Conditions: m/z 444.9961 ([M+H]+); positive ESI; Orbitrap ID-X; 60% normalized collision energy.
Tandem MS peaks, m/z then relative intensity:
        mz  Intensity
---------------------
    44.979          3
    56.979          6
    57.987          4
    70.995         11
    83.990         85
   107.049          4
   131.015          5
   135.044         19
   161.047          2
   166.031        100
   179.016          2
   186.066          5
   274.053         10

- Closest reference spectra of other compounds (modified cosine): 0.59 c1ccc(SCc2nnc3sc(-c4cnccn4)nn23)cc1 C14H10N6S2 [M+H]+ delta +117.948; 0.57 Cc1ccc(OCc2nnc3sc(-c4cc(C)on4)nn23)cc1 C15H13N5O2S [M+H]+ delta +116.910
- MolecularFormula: C18H13BrN4O3S
- SMILES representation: c1(Br)ccc(OCc2nnc3sc(C4COc5ccccc5O4)nn23)cc1
